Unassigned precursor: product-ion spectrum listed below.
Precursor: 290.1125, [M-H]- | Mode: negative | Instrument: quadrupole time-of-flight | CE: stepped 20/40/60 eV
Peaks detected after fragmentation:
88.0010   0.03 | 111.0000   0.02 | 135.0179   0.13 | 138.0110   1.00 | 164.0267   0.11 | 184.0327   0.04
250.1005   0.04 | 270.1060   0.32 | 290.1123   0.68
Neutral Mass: 291.1195
Formula: C12H16F3N3O2
Groups: amide, imidazole, trifluoromethyl
Name: N-[(1s,3s)-3-(propan-2-yloxy)cyclobutyl]-5-(trifluoromethyl)-1H-imidazole-4-carboxamide
Smiles: CC(C)OC1CC(NC(=O)c2nc[nH]c2C(F)(F)F)C1
